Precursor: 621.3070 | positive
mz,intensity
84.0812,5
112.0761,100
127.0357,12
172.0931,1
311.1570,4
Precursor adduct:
[2M+H]+
Neutral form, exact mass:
310.1493
Which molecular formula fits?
C16H20F2N2O2
Formula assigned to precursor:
C32H41F4N4O4+
Key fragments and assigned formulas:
127.0357 C7H5F2+, 112.0761 C6H10NO+, 84.0812 C5H10N+
Are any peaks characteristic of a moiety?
84.0812 = tetrahydropyridinium (piperidine type)
Resolved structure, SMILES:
CCN(Cc1ccc(F)cc1F)C(=O)C1CCCC(=O)N1C
MS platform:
Bruker timsTOF Pro 2
CE:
60 eV
Collision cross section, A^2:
256.2
